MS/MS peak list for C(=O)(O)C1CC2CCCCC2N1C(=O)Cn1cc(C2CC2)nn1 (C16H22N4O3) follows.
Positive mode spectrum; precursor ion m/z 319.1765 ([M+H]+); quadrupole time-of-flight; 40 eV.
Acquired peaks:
319.1771: 8.1; 210.1135: 6.0; 182.1187: 14.6; 168.1021: 14.9; 168.0776: 4.7; 152.1078: 20.3; 126.0557: 4.0; 124.1128: 100.0; 122.0971: 31.7; 110.0721: 34.3; 107.0862: 4.7; 105.0711: 5.3; 95.0866: 15.8; 94.0660: 6.9; 81.0708: 13.3; 79.0552: 6.7
